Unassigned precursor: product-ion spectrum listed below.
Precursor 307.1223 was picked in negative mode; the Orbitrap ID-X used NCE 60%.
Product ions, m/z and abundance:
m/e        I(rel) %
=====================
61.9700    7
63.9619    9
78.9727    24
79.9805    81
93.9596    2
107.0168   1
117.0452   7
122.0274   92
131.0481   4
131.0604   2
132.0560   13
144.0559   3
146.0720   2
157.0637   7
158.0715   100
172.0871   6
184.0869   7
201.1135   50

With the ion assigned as [M-H]-, the free molecule has mass 307.1223 + 1.0073 = 308.1296.
Considering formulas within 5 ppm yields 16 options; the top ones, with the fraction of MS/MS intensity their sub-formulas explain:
C14H17FN4O3 +3.6 ppm, 48%
C14H20N4O2S -3.6 ppm, 99%
C12H14F2N8 -4.5 ppm, 70%
The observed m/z 79.9805 matches H2NO2S-, which is contained in C14H20N4O2S and absent from C12H14F2N8.
Fragment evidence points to C14H20N4O2S; deviation -3.6 ppm, 7 rings plus double bonds.
Interpretation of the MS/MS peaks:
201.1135 C11H13N4-, loss of C3H6O2S
158.0715 C9H8N3-, loss of C5H11NO2S
132.0560 C7H6N3-, loss of C7H13NO2S
122.0274 C3H8NO2S-, loss of C11H11N3
79.9805 H2NO2S-, loss of C14H17N3
78.9727 HNO2S-, loss of C14H18N3
63.9619 O2S-, loss of C14H19N4
All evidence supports C14H20N4O2S with the connectivity CCCS(=O)(=O)N1CCN(c2nc3ccccc3[nH]2)CC1.
